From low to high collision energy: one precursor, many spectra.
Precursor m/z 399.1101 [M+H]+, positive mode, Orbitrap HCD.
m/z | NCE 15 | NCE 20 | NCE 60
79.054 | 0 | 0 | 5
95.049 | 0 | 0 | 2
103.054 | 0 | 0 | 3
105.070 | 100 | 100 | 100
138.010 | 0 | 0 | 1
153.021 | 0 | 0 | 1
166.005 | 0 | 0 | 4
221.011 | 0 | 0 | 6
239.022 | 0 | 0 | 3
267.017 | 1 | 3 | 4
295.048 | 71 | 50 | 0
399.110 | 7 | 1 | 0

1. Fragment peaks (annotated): 295.048 C13H12ClN2O4+; 105.070 C8H9+
2. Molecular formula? C21H19ClN2O4
3. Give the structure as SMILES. CCOC(=O)c1nn(-c2ccccc2Cl)c(=O)cc1OCc1ccc(C)cc1
